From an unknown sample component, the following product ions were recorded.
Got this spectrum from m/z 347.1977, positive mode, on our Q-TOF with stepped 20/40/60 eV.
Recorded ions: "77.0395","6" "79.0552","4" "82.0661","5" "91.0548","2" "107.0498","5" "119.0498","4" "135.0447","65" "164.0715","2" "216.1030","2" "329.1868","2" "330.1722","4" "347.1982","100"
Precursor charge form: [M+H]+. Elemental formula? C19H26N2O4. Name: 3-[(4-{[(2R,3R)-3-carbamoyloxolan-2-yl]methyl}piperidin-1-yl)methyl]benzoic acid. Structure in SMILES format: NC(=O)C1CCOC1CC1CCN(Cc2cccc(C(=O)O)c2)CC1.
